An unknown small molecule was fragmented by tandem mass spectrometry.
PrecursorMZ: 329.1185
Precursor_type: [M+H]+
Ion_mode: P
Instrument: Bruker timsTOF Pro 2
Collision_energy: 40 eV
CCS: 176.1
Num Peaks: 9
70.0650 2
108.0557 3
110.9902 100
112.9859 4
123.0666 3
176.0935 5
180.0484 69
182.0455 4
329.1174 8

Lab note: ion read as [M+H]+, so M = 329.1185 - 1.0073 = 328.1112 Da.
Formula: C15H16N6OS, +1.8 ppm, RDBE 11 (one of 66 candidates at 10 ppm).
The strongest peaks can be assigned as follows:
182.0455 C9H4N5+, loss of C6H13NOS
180.0484 C9H10NOS+, loss of C6H7N5
176.0935 C8H10N5+, loss of C7H7NOS
110.9902 C5H3OS+, loss of C10H14N6
Explained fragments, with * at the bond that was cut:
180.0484 *CCN(CC*)C(=O)c1cccs1
110.9902 *C(=O)c1cccs1
What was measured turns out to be N1(C(=O)c2cccs2)CCN(c2cncc3nc(C)nn23)CC1, i.e. C15H16N6OS.
